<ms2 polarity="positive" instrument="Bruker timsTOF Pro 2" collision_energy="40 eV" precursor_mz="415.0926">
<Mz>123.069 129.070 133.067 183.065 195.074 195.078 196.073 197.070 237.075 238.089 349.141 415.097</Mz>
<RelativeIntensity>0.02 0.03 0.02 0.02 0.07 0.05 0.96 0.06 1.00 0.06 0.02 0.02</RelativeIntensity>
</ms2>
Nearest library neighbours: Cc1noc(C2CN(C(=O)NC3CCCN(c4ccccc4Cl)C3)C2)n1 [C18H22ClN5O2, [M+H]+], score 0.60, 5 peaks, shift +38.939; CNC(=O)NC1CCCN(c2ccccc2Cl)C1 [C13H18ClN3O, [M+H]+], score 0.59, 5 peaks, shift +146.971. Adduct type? [M+Na]+. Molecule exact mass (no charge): 392.1040. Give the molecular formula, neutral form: C21H17ClN4O2. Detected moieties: amide; benzene ring; aryl chloride. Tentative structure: Cn1cnnc1-c1cccc(NC(=O)COc2ccc(Cl)c3ccccc23)c1. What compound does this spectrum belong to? 2-[(4-chloronaphthalen-1-yl)oxy]-N-[3-(4-methyl-4H-1,2,4-triazol-3-yl)phenyl]acetamide.
